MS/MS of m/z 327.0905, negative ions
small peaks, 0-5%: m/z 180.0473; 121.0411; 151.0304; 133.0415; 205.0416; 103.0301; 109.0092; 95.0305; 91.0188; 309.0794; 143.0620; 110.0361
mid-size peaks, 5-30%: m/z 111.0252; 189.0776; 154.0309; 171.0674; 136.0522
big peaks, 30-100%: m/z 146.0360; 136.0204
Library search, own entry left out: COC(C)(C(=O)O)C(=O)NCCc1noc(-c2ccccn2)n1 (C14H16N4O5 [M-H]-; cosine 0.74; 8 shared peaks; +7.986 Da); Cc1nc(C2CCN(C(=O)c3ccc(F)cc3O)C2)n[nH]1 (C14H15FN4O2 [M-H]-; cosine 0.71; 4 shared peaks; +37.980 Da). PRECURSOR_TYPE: [M-H]-. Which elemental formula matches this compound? C16H13FN4O3. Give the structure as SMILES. O=C(NCCc1noc(-c2ccccn2)n1)c1cc(F)ccc1O. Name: 5-fluoro-2-hydroxy-N-{2-[5-(pyridin-2-yl)-1,2,4-oxadiazol-3-yl]ethyl}benzamide. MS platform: Bruker timsTOF Pro 2. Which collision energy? 40 eV. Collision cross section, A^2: 171.8.
